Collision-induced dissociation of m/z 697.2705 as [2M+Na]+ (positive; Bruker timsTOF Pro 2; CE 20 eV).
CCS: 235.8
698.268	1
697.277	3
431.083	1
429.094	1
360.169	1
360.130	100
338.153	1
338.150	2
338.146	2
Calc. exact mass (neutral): 337.1402. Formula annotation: C17H18F3N3O.
